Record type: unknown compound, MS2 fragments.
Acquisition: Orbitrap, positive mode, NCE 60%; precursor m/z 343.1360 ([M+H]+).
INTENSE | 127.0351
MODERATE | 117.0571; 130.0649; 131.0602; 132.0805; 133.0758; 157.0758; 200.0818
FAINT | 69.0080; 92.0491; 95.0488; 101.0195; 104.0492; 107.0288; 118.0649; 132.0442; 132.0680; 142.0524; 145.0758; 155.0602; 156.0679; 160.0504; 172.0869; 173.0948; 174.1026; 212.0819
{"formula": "C18H16F2N4O", "smiles": "c1(F)ccc(CNC(=O)Nc2cc(C)n(-c3ccccc3)n2)cc1F"}
